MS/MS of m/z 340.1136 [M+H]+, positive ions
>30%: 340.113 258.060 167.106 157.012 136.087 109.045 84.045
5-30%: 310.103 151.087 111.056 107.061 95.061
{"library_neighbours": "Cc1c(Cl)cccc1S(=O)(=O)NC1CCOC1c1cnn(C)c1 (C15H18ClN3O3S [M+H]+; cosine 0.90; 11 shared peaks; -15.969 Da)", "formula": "C15H18FN3O3S", "smiles": "c1cc(C)cc(S(=O)(=O)NC2CCOC2c2cnn(C)c2)c1F", "instrument": "Bruker timsTOF Pro 2", "collision_energy": "stepped 20/40/60 eV"}
